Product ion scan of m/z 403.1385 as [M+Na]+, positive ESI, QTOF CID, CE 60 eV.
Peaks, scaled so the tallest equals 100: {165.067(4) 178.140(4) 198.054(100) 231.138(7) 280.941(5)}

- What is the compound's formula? C20H20N4O4
- Which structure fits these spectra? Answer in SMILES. COC1CC(c2nnc(C)o2)N(C(=O)c2ccc(Oc3ccccc3)nc2)C1
